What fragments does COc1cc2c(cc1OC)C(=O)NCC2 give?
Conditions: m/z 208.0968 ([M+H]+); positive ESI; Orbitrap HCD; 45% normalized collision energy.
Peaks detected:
tall, 30-100% at m/z 165.0907 [C10H13O2+] / 150.0672 [C9H10O2+] / 105.0695 [C8H9+].
medium, 5-30% at m/z 208.0967 [C11H14NO3+] / 190.0858 [C11H12NO2+] / 163.0752 [C10H11O2+] / 135.0801 [C9H11O+] / 135.0437 [C8H7O2+] / 134.0723 [C9H10O+] / 133.0644 [C9H9O+] / 121.0644 [C8H9O+] / 120.0566 [C8H8O+] / 118.0410 [C8H6O+] / 103.0538 [C8H7+] / 79.0539 [C6H7+].
short, 0-5% at m/z 119.0488 [C8H7O+].
